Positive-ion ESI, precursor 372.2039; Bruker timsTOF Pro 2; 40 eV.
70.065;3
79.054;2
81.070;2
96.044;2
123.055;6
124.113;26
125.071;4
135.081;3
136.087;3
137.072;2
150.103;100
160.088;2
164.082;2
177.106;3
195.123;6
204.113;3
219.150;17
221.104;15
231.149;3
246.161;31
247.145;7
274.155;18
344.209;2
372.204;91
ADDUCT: [M+H]+
CANDIDATE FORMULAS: C19H25N5O3 (+2.4 ppm), C17H27F2N5S (+3.0 ppm), C14H31FN3O5P (-5.2 ppm), C13H30ClN5O5 (+8.3 ppm); 49 CHNOPSFCl formulas within 10 ppm
FORMULA: C19H25N5O3
FRAGMENTS: 246.161 C14H20N3O+; 150.103 C8H12N3+; 124.113 C8H14N+
DIAGNOSTIC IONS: 70.065 = pyrrolinium (proline/pyrrolidine immonium)
SMILES: Cn1nccc1N1CCCC(N2C(=O)C3CC4CCCCC4N3C2=O)C1=O
NAME: 2-[1-(1-methyl-1H-pyrazol-5-yl)-2-oxopiperidin-3-yl]-decahydro-1H-imidazo[1,5-a]indole-1,3-dione
